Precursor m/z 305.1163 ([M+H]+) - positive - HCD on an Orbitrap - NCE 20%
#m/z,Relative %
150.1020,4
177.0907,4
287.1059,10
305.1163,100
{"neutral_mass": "304.1091", "formula": "C15H17ClN4O", "precursor_ion": "C15H18ClN4O+", "fragments": "287.1059 C15H16ClN4+; 150.1020 C8H12N3+", "groups": "amide, benzene ring, pyrimidine, aryl chloride", "smiles": "c1(Cl)cccc(C(=O)NCc2nc(C)cc(N(C)C)n2)c1"}
